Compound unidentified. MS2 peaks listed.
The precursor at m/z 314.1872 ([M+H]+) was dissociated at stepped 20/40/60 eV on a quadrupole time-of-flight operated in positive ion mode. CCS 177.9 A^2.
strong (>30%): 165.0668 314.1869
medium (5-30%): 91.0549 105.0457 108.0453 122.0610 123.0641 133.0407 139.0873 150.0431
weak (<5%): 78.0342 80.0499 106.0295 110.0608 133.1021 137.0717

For [M+H]+ the neutral molecule weighs 314.1872 - 1.0073 = 313.1799.
Mass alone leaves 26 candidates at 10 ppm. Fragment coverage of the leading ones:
C15H24FN3O3 -0.8 ppm, 86%
C18H23N3O2 +2.9 ppm, 94%
C13H24ClN7 +5.6 ppm, 89%
Since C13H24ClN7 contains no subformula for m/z 139.0873, and C18H23N3O2 yields C7H11N2O+, the latter is preferred.
Assigned: C18H23N3O2; ppm error +2.9; rings + double bonds 9.
Can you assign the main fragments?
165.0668 C8H9N2O2+, loss of C10H15N
133.0407 C7H5N2O+, loss of C11H19NO
122.0610 C7H8NO+, loss of C11H16N2O
108.0453 C6H6NO+, loss of C12H18N2O
91.0549 C7H7+, loss of C11H17N3O2; benzyl/tropylium
The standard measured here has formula C18H23N3O2 and structure COc1ccc(CNC(=O)NC(c2ccccc2)C(C)C)cn1.
Closely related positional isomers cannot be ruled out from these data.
